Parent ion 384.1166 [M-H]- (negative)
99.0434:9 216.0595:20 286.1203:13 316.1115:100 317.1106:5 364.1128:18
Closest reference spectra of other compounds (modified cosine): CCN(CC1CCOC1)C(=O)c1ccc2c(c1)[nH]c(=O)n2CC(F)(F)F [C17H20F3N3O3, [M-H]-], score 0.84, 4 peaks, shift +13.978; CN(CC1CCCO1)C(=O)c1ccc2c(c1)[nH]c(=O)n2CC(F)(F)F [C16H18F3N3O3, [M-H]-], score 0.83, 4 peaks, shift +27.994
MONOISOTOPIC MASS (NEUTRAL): 385.1249
Formulas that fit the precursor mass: C10H23F4N5O2S2 (+2.5 ppm), C17H18F3N3O4 (-2.8 ppm), C14H18F2N7O2P (+2.9 ppm), C18H25FNO3PS (-9.9 ppm); 121 CHNOPSFCl formulas within 10 ppm
Formula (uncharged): C17H18F3N3O4
SMILES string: C(F)(F)(F)Cn1c(=O)[nH]c2cc(C(=O)N3CCOC(C4(O)CC4)C3)ccc21
Instrument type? Bruker timsTOF Pro 2
CE: 40 eV
CCS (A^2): 195.0
